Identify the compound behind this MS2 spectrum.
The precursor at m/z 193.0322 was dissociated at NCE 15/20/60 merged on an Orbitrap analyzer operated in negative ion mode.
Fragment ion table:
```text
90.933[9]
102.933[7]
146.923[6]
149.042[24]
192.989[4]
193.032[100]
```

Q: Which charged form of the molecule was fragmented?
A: [M-H]-
Q: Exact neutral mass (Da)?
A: 194.0402
Q: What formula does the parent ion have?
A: C10H9O2S-
Q: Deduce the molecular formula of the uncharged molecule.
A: C10H10O2S
Q: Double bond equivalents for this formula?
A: 6
Q: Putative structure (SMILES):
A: Cc1ccc2c(c1)SC(C(=O)O)C2
